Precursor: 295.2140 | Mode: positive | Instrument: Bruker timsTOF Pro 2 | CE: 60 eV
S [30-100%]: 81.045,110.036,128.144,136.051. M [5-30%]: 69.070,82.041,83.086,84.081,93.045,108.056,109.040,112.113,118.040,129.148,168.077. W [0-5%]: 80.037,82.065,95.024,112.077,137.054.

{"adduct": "[M+H]+", "candidate_formulas": "C13H31N2O3P (-1.7 ppm), C15H26N4O2 (+3.9 ppm), C20H26N2 (-9.8 ppm); 11 CHNOPSFCl formulas within 10 ppm", "formula": "C15H26N4O2", "diagnostic_ions": "84.081 = tetrahydropyridinium (piperidine type)", "smiles": "COCCn1ccc(NC(=O)N2CCC(C(C)C)CC2)n1"}
